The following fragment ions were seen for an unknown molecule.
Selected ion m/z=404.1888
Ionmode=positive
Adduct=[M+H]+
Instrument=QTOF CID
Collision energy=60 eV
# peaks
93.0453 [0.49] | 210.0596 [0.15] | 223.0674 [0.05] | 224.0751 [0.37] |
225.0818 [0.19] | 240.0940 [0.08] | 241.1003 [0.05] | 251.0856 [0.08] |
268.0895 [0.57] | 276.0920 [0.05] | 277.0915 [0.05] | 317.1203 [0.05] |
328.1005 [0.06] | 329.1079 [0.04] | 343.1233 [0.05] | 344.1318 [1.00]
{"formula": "C23H22FN5O", "smiles": "Cc1cnc(C(=O)Nc2c(C)cccc2-c2nc3cc(F)ccc3n2C(C)C)cn1", "name": "N-{2-[5-fluoro-1-(propan-2-yl)-1H-1,3-benzodiazol-2-yl]-6-methylphenyl}-5-methylpyrazine-2-carboxamide"}
